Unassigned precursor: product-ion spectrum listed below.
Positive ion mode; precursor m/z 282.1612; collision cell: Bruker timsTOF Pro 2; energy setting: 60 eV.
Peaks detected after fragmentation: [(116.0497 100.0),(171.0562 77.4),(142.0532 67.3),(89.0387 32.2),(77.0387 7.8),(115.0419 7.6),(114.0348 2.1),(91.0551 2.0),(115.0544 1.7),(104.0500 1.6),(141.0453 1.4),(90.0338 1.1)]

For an [M+H]+ ion, the uncharged species has mass 282.1612 - 1.0073 = 281.1539 Da.
Entry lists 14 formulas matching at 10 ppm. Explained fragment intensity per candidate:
C14H20FN3O2 -0.1 ppm, 51%
C15H24NO2P -1.9 ppm, 51%
C17H19N3O +4.0 ppm, 100%
C7H17F2N9O +5.4 ppm, 62%
C10H16FN9 +9.4 ppm, 74%
C17H19N3O explains m/z 171.0562 as C10H7N2O+, a fragment for which C10H16FN9 has no subformula.
Fragment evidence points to C17H19N3O; deviation +4.0 ppm, 10 rings plus double bonds.
The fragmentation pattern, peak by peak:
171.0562 C10H7N2O+, loss of C7H13N
142.0532 C9H6N2+, loss of C8H14NO
77.0387 C6H5+, loss of C11H15N3O; phenyl
The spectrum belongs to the C17H19N3O compound O=C(c1ccn(-c2ccccc2)n1)N1CCCC12CCC2.
